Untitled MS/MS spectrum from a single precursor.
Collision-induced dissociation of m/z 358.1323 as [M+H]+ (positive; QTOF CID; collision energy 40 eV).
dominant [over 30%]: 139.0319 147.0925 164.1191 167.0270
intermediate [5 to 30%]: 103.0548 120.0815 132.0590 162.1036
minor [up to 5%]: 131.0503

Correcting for [M+H]+, the parent compound comes out at 358.1323 - 1.0073 = 357.1250 Da.
The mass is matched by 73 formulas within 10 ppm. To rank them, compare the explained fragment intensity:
C12H20ClN9S -0.2 ppm, 100%
C14H17F2N5O4 +0.5 ppm, 100%
C19H20ClN3O2 +1.7 ppm, 100%
C14H21Cl2N7 +4.1 ppm, 100%
Equal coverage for C19H20ClN3O2 and C14H21Cl2N7 in the MS/MS; the formula we report is C19H20ClN3O2 (+1.7 ppm, RDBE 11).
Reading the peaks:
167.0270 C9H8ClO+, loss of C10H13N3O
164.1191 C9H14N3+, loss of C10H7ClO2
147.0925 C9H11N2+, loss of C10H10ClNO2
139.0319 C8H8Cl+, loss of C11H13N3O2
131.0503 C9H7O+, loss of C10H14ClN3O
120.0815 C8H10N+, loss of C11H11ClN2O2
103.0548 C8H7+, loss of C11H14ClN3O2
Annotated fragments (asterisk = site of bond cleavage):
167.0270 *C1COc2ccc(Cl)cc2C1
164.1191 *N1CCC(c2ccncn2)CC1
147.0925 *CCC(CC*)c1ccncn1
131.0503 *c1ccc2c(c1)CC(*)CO2
The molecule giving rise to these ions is O=C(C1COc2ccc(Cl)cc2C1)N1CCC(c2ccncn2)CC1 (C19H20ClN3O2).
